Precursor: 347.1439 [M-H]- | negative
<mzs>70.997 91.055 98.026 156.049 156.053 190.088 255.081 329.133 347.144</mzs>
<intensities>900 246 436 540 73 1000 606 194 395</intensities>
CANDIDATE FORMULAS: C18H24N2O3S (+1.2 ppm), C17H27Cl2FN2 (-6.8 ppm), C15H28N2O3S2 (-8.5 ppm), C14H25F4O3P (+9.9 ppm); 67 CHNOPSFCl formulas within 10 ppm
FORMULA: C18H24N2O3S
SMILES: COC(C)c1nc(C)c(C(=O)NC(C)C(O)Cc2ccccc2)s1
INSTRUMENT: Bruker timsTOF Pro 2
COLLISION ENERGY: stepped 20/40/60 eV
CCS: 191.8
